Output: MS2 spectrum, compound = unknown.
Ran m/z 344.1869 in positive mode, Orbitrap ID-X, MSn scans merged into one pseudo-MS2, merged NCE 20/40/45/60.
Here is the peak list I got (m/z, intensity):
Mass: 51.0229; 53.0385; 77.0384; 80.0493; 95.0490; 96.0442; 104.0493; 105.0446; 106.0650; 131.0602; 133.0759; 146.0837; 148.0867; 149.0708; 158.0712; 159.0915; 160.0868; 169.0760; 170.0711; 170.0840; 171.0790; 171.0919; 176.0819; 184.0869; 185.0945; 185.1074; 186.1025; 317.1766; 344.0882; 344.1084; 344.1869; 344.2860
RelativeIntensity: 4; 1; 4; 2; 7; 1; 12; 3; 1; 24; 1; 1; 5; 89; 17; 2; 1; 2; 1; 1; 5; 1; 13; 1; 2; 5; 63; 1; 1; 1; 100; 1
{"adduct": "[M+H]+", "formula": "C21H21N5", "groups": "nitrile; benzene ring; pyridine; imidazole", "smiles": "Cc1cc(C)c(C#N)c(N2CC(n3c(C4CC4)nc4ccccc43)C2)n1"}
